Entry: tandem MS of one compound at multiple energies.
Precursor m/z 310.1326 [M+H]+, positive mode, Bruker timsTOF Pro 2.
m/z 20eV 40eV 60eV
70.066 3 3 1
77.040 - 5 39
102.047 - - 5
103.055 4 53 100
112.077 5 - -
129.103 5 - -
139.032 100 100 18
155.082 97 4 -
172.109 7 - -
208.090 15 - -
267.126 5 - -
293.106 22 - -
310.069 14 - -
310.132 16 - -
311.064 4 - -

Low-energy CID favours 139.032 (C8H8Cl+), whereas high-energy CID favours 103.055 (C8H7+).
Interpreted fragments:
293.106 C15H18ClN2O2+; 208.090 C12H15ClN+; 155.082 C7H11N2O2+; 139.032 C8H8Cl+; 103.055 C8H7+; 77.040 C6H5+
Molecular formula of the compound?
C15H20ClN3O2
SMILES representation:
CC(c1ccccc1Cl)N(CCC(=O)NC(N)=O)C1CC1
